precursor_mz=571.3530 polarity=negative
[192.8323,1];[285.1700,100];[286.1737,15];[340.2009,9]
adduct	[2M-H]-
neutral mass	286.1794
formula	C16H22N4O
precursor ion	C32H43N8O2-
instrument	Bruker timsTOF Pro 2
collision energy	stepped 20/40/60 eV
ccs	238.6
